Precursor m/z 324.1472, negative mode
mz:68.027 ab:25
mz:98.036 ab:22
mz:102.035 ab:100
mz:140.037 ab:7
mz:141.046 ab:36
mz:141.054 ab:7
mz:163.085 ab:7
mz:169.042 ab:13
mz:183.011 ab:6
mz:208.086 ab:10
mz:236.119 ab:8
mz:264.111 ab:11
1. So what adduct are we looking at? [M-H]-
2. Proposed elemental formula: C17H19N5O2
3. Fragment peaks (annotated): 141.046 C9H5N2-; 102.035 C7H4N-; 68.027 C2H2N3-
4. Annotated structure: N#Cc1cccc(C(=O)NC2CCCCC2n2cc(CO)nn2)c1
5. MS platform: Bruker timsTOF Pro 2
6. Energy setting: 60 eV
7. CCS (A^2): 180.8
